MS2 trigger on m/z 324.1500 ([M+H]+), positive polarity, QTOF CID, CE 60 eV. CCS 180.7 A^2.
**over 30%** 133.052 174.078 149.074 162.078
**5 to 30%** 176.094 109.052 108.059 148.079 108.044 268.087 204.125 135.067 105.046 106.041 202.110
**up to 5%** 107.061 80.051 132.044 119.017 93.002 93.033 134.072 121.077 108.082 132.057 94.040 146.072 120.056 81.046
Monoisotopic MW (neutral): 323.1416
Precursor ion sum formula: C14H22N5O2S+
Assigned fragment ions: 268.087 C10H14N5O2S+; 176.094 C8H10N5+; 174.078 C8H8N5+; 162.078 C7H8N5+; 133.052 C6H5N4+
Calculated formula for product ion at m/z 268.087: C10H14N5O2S+
Mass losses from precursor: C4H8 (butene) to 268.087
Give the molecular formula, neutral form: C14H21N5O2S
Double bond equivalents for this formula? 7
Which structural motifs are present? aniline nitrogen, pyrazole, pyrimidine
Which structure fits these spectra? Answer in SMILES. c1nn(C(C)(C)C)c2nc(C)nc(N3CCS(=O)(=O)CC3)c12
